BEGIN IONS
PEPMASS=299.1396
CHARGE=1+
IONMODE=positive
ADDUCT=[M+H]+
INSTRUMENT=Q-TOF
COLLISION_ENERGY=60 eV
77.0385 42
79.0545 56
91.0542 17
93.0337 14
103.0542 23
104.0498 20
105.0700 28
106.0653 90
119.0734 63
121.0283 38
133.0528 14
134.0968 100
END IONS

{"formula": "C17H18N2O3", "smiles": "c1cccc(OCC(=O)Nc2cccc(CC)c2)c1C(N)=O"}
